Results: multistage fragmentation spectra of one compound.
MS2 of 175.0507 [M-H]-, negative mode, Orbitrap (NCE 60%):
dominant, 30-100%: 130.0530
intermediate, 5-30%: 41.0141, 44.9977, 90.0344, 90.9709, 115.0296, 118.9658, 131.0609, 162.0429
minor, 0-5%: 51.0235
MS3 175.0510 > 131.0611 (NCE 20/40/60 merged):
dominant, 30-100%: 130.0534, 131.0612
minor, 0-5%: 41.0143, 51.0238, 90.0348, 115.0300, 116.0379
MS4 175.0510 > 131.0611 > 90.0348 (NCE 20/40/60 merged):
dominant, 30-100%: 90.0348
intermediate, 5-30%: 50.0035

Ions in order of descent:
C9H7N2O2- -(CO2)-> C8H7N2- -(C2H3N)-> C6H4N-
What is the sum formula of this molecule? C9H8N2O2. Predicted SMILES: Cc1c(C(=O)O)ccc2cncn12.
